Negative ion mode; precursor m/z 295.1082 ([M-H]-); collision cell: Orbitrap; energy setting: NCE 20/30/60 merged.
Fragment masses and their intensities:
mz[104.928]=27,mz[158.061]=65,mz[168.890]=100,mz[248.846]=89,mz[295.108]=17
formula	C17H16N2O3
fragments	158.061 C10H8NO-
class	Organoheterocyclic compounds > Indoles and derivatives > Indolines
groups	carboxylic acid; lactam; benzene ring
smiles	Cc1c[nH]c(C=C2C(=O)Nc3ccccc32)c1CCC(=O)O
